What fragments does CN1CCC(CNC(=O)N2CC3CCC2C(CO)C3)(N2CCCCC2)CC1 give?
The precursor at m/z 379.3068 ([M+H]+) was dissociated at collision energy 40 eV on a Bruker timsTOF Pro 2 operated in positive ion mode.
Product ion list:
(79.0545,8) = C6H7+
(97.1015,5) = C7H13+
(105.0701,4) = C8H9+
(107.0859,31) = C8H11+
(110.0969,14) = C7H12N+
(125.0965,11) = C8H13O+
(142.1234,6) = C8H16NO+
(150.0917,35) = C9H12NO+
(153.1028,100) = C8H13N2O+
(168.1024,58) = C9H14NO2+
(251.1759,56) = C14H23N2O2+
(294.2183,53) = C16H28N3O2+
CCS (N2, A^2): 196.9
